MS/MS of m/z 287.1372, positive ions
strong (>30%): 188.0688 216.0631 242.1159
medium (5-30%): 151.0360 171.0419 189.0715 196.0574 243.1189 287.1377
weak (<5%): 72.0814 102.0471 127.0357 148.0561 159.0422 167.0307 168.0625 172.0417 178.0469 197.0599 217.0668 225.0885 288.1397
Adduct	[M+H]+
Formula	C14H17F3N2O
Fragments	242.1159 C13H15F3N+, 216.0631 C10H9F3NO+, 196.0574 C10H8F2NO+, 188.0688 C9H9F3N+, 171.0419 C9H6F3+
Smiles	C=C(C)CNC(C)(C(N)=O)c1cccc(C(F)(F)F)c1
Instrument	Bruker timsTOF Pro 2
Collision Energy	20/40/60 eV combined
